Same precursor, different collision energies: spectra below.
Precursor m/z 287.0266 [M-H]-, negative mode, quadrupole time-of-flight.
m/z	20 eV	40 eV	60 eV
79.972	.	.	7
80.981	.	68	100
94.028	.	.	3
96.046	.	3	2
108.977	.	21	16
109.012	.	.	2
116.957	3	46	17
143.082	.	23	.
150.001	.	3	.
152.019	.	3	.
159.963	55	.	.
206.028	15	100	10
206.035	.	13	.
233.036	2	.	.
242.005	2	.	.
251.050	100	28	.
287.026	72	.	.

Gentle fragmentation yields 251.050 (C11H11N2O3S-) as the main ion, while stronger fragmentation makes 80.981 (C4HS-) the main ion.
{"fragments": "251.050 C11H11N2O3S-; 206.028 C10H8NO2S-; 159.963 C5H3ClNOS-; 143.082 C6H11N2O2-; 116.957 C4H2ClS-; 108.977 C5HOS-; 80.981 C4HS-", "formula": "C11H13ClN2O3S", "smiles": "Clc1ccc(C(=O)N2CCC(O)(C(N)=O)CC2)s1", "name": "1-(5-chlorothiophene-2-carbonyl)-4-hydroxypiperidine-4-carboxamide"}
